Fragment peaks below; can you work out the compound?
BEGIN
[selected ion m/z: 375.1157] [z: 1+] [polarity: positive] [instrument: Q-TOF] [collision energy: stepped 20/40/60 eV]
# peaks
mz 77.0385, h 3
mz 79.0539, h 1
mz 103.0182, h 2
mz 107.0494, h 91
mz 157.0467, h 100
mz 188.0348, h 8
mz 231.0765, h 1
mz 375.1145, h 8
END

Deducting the [M+H]+ adduct from the precursor gives 375.1157 - 1.0073 = 374.1084 Da.
138 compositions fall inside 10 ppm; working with C19H16F2N2O4 (+1.6 ppm; RDBE 12).
Main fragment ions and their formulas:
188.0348 C10H6NO3+, loss of C9H11F2NO
157.0467 C8H7F2O+, loss of C11H10N2O3
107.0494 C7H7O+, loss of C12H10F2N2O3; hydroxybenzyl
77.0385 C6H5+, loss of C13H12F2N2O4; phenyl
The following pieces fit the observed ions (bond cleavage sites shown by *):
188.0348 *C(=O)c1ccc2c(c1)C(=O)N(C)C2=O
157.0467 *Cc1ccc(OC(F)F)cc1
107.0494 *Cc1ccc(O*)cc1
77.0385 *c1ccc(*)cc1
Formula C19H16F2N2O4 - structure CN(Cc1ccc(OC(F)F)cc1)C(=O)c1ccc2c(c1)C(=O)N(C)C2=O.
Isomers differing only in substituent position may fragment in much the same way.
